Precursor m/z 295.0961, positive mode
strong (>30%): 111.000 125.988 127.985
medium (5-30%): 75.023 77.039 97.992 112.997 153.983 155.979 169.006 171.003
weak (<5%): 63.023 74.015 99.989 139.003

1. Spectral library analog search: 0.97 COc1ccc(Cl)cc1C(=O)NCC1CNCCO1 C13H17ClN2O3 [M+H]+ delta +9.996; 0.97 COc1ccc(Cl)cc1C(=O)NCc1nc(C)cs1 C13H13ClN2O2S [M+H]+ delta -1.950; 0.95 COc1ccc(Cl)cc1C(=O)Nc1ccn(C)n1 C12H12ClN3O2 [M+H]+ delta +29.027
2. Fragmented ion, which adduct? [M+H]+
3. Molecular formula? C13H15ClN4O2
4. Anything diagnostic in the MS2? 77.039 = phenyl
5. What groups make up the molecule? amide, methoxy, benzene ring, aryl chloride
6. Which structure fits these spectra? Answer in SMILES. CCn1cnnc1CNC(=O)c1cc(Cl)ccc1OC
7. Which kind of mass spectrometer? Bruker timsTOF Pro 2
8. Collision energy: 60 eV
9. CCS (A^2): 169.7
